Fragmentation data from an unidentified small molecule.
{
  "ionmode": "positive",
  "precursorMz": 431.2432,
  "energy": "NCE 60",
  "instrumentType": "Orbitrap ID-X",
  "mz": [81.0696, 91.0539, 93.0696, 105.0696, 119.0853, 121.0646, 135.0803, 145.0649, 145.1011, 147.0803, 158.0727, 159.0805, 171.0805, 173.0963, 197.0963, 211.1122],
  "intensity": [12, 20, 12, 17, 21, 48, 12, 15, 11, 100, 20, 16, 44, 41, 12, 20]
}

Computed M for [M+H]+: 431.2432 - 1.0073 = 430.2359
Got 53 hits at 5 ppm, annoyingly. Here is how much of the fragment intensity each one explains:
C25H34O6 +0.9 ppm, 100%
C26H38OS2 -1.1 ppm, 100%
C19H27FN10O +1.4 ppm, 100%
C26H30N4O2 -2.2 ppm, 100%
Parsimony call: C25H34O6 (+0.9 ppm, RDBE 9) beats C26H38OS2, which covers the fragments equally but needs more heteroatom kinds.
Fragments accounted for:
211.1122 C15H15O+, loss of C10H20O5
173.0963 C12H13O+, loss of C13H22O5
171.0805 C12H11O+, loss of C13H24O5
158.0727 C11H10O+, loss of C14H25O5
147.0803 C10H11O+, loss of C15H24O5
121.0646 C8H9O+, loss of C17H26O5
119.0853 C9H11+, loss of C16H24O6
105.0696 C8H9+, loss of C17H26O6
91.0539 C7H7+, loss of C18H28O6
Structural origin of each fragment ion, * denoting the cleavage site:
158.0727 *C1CCC2=CC(=O)C=CC2(C)C1*
121.0646 *CC1=CC(=O)C=CC1(*)C
Thus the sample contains budesonide (C25H34O6), drawn as CC12C=CC(=O)C=C1CCC1C2C(O)CC2(C)C1CC1OC(CCC)OC12C(=O)CO.
Similar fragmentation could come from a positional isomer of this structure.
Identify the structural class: Steroids and steroid derivatives / Hydroxysteroids
